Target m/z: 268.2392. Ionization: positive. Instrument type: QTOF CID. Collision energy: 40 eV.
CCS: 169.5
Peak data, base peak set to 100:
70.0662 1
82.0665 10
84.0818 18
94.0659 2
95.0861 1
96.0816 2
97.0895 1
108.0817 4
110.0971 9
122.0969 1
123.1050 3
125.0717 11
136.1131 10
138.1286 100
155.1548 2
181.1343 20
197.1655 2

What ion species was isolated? [M+H]+. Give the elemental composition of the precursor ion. C15H30N3O+. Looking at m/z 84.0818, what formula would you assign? C5H10N+. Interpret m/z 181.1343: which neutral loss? C5H13N. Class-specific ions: 84.0818 = tetrahydropyridinium (piperidine type). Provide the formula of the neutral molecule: C15H29N3O. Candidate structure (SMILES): C=C(C)CN1CCC(NC(=O)NCC(C)(C)C)CC1.
